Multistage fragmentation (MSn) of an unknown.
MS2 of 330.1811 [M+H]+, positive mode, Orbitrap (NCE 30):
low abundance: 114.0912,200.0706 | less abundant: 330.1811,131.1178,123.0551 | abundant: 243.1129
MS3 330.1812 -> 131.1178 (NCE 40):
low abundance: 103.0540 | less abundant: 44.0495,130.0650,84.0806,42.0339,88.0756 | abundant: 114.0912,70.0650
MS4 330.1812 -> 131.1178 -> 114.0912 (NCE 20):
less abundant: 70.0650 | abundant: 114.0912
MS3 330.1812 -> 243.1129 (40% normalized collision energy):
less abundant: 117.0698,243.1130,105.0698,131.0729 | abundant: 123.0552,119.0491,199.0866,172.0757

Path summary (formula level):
C18H24N3O3+ -(C12H9NO2)-> C6H15N2O+ -(H3N)-> C6H12NO+
C18H24N3O3+ -(C4H9NO)-> C14H15N2O2+
1. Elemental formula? C18H23N3O3
2. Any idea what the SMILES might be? Cc1ccc(-c2cc(CC(=O)NCCN3CCOCC3)no2)cc1
